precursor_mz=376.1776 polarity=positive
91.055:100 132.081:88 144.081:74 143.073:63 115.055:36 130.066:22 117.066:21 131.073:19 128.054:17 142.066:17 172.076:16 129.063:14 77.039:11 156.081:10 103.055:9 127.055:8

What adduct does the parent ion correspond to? [M+H]+. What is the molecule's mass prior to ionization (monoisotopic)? 375.1695. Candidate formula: C21H21N5O2. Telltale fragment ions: 91.055 = benzyl/tropylium, 77.039 = phenyl. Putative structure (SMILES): Cc1ccc(-n2nnc(C(=O)Nc3ccc4c(c3)C(=O)N(C)CC4)c2C)cc1. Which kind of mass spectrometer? Bruker timsTOF Pro 2. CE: 60 eV. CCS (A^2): 201.2.
